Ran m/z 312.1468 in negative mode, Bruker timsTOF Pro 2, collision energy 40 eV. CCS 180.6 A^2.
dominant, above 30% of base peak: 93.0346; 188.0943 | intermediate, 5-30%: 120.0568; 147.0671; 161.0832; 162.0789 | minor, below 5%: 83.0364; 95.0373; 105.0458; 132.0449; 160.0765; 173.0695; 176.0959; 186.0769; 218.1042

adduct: [M-H]-
neutral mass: 313.1539
precursor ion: C16H18N5O2-
formula: C16H19N5O2
rdbe: 10
name: 1-({5-ethyl-[1,2,4]triazolo[1,5-a]pyrimidin-7-yl}amino)-3-phenoxypropan-2-ol
smiles: CCc1cc(NCC(O)COc2ccccc2)n2ncnc2n1
